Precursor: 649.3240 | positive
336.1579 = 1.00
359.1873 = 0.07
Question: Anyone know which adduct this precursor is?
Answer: [2M+Na]+
Question: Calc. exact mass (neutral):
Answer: 313.1678
Question: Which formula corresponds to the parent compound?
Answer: C19H23NO3
Question: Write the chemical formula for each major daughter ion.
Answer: 336.1579 C19H23NNaO3+
Question: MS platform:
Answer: Bruker timsTOF Pro 2
Question: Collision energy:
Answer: 40 eV
Question: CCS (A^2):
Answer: 268.3
